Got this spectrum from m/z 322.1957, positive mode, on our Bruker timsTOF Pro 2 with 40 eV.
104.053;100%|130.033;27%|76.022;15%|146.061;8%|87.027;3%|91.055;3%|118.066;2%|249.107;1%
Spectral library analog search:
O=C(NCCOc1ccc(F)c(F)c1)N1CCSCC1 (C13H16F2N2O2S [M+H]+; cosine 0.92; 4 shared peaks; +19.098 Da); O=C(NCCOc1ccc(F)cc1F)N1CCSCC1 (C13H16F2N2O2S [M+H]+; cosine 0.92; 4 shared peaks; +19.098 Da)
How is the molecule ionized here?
[M+H]+
Molecule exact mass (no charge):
321.1875
Candidate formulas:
C14H28FN3O2S (-0.6 ppm), C17H27N3OS (+2.9 ppm), C16H29ClFNO2 (+4.2 ppm), C15H29FNO3P (+4.7 ppm), C14H23N7O2 (-9.0 ppm); 20 CHNOPSFCl formulas within 10 ppm
What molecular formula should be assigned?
C17H27N3OS
Compound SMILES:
CCN(CC)Cc1ccc(CNC(=O)N2CCSCC2)cc1
